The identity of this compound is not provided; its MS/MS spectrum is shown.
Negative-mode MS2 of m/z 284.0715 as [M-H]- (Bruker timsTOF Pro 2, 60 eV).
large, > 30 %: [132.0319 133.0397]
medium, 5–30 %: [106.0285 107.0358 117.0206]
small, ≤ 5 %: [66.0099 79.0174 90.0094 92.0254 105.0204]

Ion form [M-H]-; neutral M computed as 284.0715 + 1.0073 = 285.0788.
Accurate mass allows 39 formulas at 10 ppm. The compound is C14H12ClN5 (+2.3 ppm, 11 rings plus double bonds).
Key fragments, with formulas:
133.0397 C5H3N5-, loss of C9H8Cl
132.0319 C5H2N5-, loss of C9H9Cl
117.0206 C5HN4-, loss of C9H10ClN
In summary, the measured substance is c12[nH]cnc1ncnc2NC1CCc2c(Cl)cccc21, of composition C14H12ClN5.
